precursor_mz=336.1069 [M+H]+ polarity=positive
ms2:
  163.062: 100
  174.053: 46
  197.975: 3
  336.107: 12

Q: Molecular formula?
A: C15H12F3N5O
Q: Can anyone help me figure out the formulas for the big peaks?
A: 174.053 C8H7F3N+, 163.062 C7H7N4O+
Q: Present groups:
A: amide, pyridine, pyrazole, pyrimidine, trifluoromethyl
Q: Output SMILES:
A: CC(NC(=O)c1ccnc2ccnn12)c1ccc(C(F)(F)F)nc1
Q: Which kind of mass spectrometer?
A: Orbitrap ID-X
Q: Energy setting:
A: 20% (normalized)
